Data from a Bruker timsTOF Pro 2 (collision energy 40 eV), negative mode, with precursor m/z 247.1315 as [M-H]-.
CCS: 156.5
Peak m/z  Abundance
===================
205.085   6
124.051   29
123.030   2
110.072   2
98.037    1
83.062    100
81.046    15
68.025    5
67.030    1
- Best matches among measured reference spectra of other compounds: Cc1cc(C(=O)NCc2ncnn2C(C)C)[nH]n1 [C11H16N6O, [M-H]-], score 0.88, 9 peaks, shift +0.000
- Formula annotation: C11H16N6O
- Deduce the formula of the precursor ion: C11H15N6O-
- List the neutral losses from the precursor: C3H6 (propene) to 205.085
- Annotated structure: CC(C)n1ncnc1CNC(=O)c1ccnn1C
